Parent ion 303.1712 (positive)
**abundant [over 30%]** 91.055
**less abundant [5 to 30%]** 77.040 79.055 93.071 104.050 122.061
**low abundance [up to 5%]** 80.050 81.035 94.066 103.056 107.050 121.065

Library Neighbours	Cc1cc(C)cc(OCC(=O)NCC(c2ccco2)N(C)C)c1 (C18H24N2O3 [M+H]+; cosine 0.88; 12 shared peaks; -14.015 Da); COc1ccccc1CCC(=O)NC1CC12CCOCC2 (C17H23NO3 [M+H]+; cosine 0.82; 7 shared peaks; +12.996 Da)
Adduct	[M+H]+
Formula	C17H22N2O3
Diagnostic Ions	77.040 = phenyl
Smiles	Cc1ccc(OCC(=O)NCC(c2ccco2)N(C)C)cc1
Instrument	Bruker timsTOF Pro 2
Collision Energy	60 eV
Ccs	176.9
